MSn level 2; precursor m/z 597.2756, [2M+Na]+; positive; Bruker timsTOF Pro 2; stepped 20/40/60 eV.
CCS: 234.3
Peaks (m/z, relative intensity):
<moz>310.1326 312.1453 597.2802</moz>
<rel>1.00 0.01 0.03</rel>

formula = C16H18FN3O
fragments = 310.1326 C16H18FN3NaO+
